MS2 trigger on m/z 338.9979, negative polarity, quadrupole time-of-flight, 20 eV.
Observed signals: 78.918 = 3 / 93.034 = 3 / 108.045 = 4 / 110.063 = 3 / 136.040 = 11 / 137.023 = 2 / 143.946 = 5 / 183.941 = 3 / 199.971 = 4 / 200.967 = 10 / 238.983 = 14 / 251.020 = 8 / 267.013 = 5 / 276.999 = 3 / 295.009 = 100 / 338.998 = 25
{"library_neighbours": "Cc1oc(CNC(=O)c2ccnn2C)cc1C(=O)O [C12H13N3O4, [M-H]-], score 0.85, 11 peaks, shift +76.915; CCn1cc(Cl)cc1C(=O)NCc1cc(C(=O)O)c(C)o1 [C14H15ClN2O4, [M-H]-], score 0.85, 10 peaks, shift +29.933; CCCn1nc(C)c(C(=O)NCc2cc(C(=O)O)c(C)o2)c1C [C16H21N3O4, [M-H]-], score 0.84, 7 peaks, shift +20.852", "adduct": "[M-H]-", "formula": "C13H13BrN2O4", "fragments": "295.009 C12H12BrN2O2-, 200.967 C6H6BrN2O-, 136.040 C7H6NO2-", "neutral_losses": "CO2 (carbon dioxide) to 295.009", "diagnostic_ions": "78.918 = bromide", "smiles": "Cn1cc(Br)cc1C(=O)NCc1cc(C(=O)O)c(C)o1"}
